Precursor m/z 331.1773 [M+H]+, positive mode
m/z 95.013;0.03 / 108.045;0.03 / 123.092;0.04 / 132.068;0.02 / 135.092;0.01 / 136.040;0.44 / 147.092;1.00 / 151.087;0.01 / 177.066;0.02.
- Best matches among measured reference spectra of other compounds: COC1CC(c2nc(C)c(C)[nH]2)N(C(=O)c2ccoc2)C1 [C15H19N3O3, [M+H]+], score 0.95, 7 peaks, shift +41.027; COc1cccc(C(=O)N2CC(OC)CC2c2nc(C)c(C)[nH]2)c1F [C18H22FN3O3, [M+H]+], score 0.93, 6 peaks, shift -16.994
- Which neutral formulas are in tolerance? C17H22N4O3 (+2.5 ppm), C17H30O2S2 (+3.9 ppm), C9H26N6O5S (+4.5 ppm), C13H28ClFN2O4 (-6.5 ppm); 39 CHNOPSFCl formulas within 10 ppm
- From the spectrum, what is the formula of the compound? C17H22N4O3
- Predicted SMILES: COc1ccc(C(=O)N2CC(OC)CC2c2nc(C)c(C)[nH]2)cn1
- Which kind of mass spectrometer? Bruker timsTOF Pro 2
- Which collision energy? 40 eV
- Collision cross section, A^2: 183.5
